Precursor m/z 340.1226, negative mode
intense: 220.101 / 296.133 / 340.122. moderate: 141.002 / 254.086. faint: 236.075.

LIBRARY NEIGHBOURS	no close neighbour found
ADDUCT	[M-H]-
NEUTRAL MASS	341.1297
FORMULA	C16H23NO5S
PRECURSOR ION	C16H22NO5S-
FRAGMENTS	296.133 C15H22NO3S-, 220.101 C9H18NO3S-, 141.002 C6H5O2S-
NEUTRAL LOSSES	CO2 (carbon dioxide) to 296.133
GROUPS	carboxylic acid, sulfonamide, benzene ring
SMILES	c1ccc(S(=O)(=O)N2CCCC(OCCC)CC2)cc1C(=O)O
INSTRUMENT	Bruker timsTOF Pro 2
COLLISION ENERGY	20 eV
CCS	177.2
